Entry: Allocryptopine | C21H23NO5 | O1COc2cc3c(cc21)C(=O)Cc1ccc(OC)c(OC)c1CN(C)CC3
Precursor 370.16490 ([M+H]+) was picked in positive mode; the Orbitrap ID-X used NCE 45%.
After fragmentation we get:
44.04943:4 149.05978:11 151.07547:12 153.09117:6 165.09115:14 166.06266:10 181.08624:15 188.07088:100 189.07872:51 190.08651:7 191.07055:7 206.08161:29 275.07190:4 290.09489:32 306.08966:5 309.11273:5 336.12460:9 337.13251:5 352.15599:7 370.16556:7
